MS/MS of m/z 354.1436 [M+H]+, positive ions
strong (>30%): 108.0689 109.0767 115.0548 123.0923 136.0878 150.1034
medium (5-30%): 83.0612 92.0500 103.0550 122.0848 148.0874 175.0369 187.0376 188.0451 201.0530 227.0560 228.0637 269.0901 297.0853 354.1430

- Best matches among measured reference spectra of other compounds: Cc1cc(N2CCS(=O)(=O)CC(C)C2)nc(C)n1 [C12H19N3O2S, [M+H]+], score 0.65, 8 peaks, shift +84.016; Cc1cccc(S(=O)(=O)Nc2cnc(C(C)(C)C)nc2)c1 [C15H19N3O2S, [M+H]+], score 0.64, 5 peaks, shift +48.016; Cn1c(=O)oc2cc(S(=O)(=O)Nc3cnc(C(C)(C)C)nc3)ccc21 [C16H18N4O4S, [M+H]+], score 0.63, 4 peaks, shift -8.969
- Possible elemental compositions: C17H18F3N3O2 (+3.4 ppm), C13H25Cl2N5O2 (-6.2 ppm), C16H20FN3O5 (-6.7 ppm), C22H18F3N (-8.0 ppm); 66 CHNOPSFCl formulas within 10 ppm
- What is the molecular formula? C17H18F3N3O2
- Which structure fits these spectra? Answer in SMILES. c1(C2CN(c3cc(C)nc(C)n3)CCO2)cccc(OC(F)(F)F)c1
- MS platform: Bruker timsTOF Pro 2
- Which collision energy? 60 eV
- Collision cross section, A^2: 177.6
